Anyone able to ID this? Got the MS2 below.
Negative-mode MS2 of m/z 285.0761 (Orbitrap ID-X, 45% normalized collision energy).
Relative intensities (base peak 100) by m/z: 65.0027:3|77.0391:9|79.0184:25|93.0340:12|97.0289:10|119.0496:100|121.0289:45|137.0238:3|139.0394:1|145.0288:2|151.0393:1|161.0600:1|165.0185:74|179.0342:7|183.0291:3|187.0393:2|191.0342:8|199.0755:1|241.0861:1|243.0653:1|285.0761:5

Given [M-H]-, one obtains M = 285.0761 + 1.0073 = 286.0834 Da.
Tolerance 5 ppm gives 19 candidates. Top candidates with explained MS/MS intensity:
C10H15N4O4P +1.0 ppm, 99%
C14H16F2O2S -1.9 ppm, 100%
C16H14O5 -2.6 ppm, 100%
Coverage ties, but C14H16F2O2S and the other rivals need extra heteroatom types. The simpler C16H14O5 is right (-2.6 ppm; RDBE 10).
Fragment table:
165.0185 C8H5O4-, loss of C8H8O
121.0289 C7H5O2-, loss of C9H8O3
119.0496 C8H7O-, loss of C8H6O4
93.0340 C6H5O-, loss of C10H8O4
79.0184 C5H3O-, loss of C11H10O4
Interpreted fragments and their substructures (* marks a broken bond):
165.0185 *Oc1cc(O)c(C)c(O)c1C(*)=O
119.0496 *CC(*)c1ccc(O)cc1
93.0340 *c1ccc(O)cc1
Identified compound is Poriol; C16H14O5; Cc1c(O)cc2c(c1O)C(=O)CC(c1ccc(O)cc1)O2
Pathway/superclass/class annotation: Shikimates and Phenylpropanoids / Flavonoids
Occurs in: Pinus morrisonicola
